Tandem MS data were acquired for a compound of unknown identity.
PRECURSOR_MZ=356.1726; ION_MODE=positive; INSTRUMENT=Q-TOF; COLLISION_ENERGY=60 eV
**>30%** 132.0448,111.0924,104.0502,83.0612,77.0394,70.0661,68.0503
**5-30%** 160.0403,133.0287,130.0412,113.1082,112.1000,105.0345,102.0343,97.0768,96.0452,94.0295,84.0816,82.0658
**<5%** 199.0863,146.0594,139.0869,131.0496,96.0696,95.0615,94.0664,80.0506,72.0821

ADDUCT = [M+NH4]+
FORMULA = C18H18N4O3
GROUPS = amide, benzene ring, imidazole
NAME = N,N-dimethyl-3-[2-(2-oxo-2,3-dihydro-1H-1,3-benzodiazol-1-yl)acetamido]benzamide
SMILES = CN(C)C(=O)c1cccc(NC(=O)Cn2c(=O)[nH]c3ccccc32)c1
